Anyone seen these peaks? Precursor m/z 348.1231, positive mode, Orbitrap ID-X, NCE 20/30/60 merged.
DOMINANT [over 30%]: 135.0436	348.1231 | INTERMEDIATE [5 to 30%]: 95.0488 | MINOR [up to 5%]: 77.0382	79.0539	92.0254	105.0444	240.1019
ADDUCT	[M+H]+
CANDIDATE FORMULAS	C21H17NO4 (+0.2 ppm), C9H17F4N7OS (+2.0 ppm), C12H26ClNO6S (-3.2 ppm); 38 CHNOPSFCl formulas within 5 ppm
FORMULA	C21H17NO4
PRECURSOR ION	C21H18NO4+
FRAGMENTS	240.1019 C15H14NO2+, 135.0436 C8H7O2+, 95.0488 C6H7O+
DIAGNOSTIC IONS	135.0436 = methylenedioxybenzyl or methoxybenzoyl; 77.0382 = phenyl
GROUPS	amide, methoxy, benzene ring
SMILES	COc1ccccc1C(=O)Nc1ccc2c(c1)COc1ccccc1O2
